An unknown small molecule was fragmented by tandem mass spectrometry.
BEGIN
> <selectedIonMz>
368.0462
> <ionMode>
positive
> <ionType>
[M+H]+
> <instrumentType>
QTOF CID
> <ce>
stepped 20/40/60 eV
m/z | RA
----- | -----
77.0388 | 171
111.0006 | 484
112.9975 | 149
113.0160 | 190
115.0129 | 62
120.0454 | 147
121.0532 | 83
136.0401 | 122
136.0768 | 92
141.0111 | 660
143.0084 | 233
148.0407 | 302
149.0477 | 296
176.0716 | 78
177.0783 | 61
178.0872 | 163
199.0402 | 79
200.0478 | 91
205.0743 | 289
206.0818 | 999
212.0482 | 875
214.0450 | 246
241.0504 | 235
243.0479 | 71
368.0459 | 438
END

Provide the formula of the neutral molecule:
C17H15Cl2NO4
Candidate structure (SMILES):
O=C(COc1ccc(Cl)cc1)Nc1cc2c(cc1Cl)OCCCO2
